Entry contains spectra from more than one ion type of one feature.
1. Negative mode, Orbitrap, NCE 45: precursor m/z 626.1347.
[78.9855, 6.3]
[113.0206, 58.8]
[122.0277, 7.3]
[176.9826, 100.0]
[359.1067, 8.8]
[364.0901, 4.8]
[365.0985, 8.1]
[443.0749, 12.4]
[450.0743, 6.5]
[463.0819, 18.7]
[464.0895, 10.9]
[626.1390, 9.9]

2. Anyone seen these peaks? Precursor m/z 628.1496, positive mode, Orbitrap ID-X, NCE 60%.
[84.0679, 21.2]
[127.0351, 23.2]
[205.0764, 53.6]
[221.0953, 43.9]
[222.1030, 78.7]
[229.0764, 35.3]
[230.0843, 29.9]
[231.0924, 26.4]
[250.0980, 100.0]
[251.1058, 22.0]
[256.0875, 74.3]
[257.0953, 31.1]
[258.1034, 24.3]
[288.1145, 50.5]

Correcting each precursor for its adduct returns 627.1420 from 626.1347 as [M-H]-, 627.1423 from 628.1496 as [M+H]+.
- Predicted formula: C29H27F2N5O5S2
- Determine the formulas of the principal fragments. from the [M+H]+ precursor, 222.1030 C14H12N3+, 84.0679 C4H8N2+
- Connectivity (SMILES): COc1ncc(-c2ccc3nccc(C#CCN4CCN(S(C)(=O)=O)CC4)c3c2)cc1NS(=O)(=O)c1ccc(F)cc1F
